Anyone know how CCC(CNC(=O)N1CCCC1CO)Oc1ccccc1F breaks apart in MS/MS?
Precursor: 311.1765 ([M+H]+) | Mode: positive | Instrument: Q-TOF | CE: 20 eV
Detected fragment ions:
mz:311.1767 int:100 (C16H24FN2O3+); mz:199.1448 int:38 (C10H19N2O2+); mz:184.1140 int:65 (C10H15FNO+); mz:128.0714 int:43 (C6H10NO2+); mz:102.0919 int:89 (C5H12NO+); mz:100.0764 int:3 (C5H10NO+); mz:85.0656 int:4 (C5H9O+); mz:84.0815 int:5 (C5H10N+); mz:72.0815 int:8 (C4H10N+)
CCS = 172.3
